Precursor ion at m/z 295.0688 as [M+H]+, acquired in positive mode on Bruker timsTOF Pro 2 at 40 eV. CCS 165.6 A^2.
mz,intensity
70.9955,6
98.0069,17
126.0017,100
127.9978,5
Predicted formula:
C12H14N4OS2
Groups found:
amide, piperazine, thiazole
Output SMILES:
Cc1ncsc1C(=O)N1CCN(c2nccs2)CC1
